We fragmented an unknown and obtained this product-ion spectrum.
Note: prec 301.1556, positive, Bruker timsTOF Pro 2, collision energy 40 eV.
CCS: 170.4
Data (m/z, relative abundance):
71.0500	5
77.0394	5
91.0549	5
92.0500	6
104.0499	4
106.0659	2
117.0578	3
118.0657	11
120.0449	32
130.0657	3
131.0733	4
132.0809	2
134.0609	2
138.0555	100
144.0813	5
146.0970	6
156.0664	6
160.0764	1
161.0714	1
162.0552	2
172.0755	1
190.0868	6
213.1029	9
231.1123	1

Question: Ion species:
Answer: [M+H]+
Question: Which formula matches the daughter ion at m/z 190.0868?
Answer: C11H12NO2+
Question: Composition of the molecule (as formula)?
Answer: C17H20N2O3
Question: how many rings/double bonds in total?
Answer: 9
Question: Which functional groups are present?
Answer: amide; benzene ring
Question: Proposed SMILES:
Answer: CC(C)c1cc(C(=O)N(c2ccccc2)C2CCOC2)no1
